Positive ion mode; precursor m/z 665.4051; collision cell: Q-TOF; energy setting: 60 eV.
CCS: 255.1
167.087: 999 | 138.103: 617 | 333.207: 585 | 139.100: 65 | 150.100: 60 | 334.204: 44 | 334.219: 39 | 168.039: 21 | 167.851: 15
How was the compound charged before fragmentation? [2M+H]+
Suggest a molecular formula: C21H24N4
Looking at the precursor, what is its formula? C42H49N8+
Compound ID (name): ({[1,1'-biphenyl]-4-yl}methyl)({5H,6H,7H,8H,9H-[1,2,4]triazolo[4,3-a]azepin-3-yl}methyl)amine
Proposed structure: c1ccc(-c2ccc(CNCc3nnc4n3CCCCC4)cc2)cc1
